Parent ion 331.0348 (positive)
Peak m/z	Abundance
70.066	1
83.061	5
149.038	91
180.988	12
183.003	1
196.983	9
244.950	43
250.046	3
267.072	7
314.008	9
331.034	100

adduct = [M+H]+
neutral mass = 330.0263
formula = C13H15ClN2O2S2
precursor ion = C13H16ClN2O2S2+
fragments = 314.008 C13H13ClNO2S2+; 244.950 C9H6ClO2S2+; 180.988 C9H6ClS+; 83.061 C4H7N2+
smiles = Cc1sc2ccc(Cl)cc2c1S(=O)(=O)N1CCC(N)C1
instrument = Bruker timsTOF Pro 2
collision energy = 20 eV
ccs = 176.8
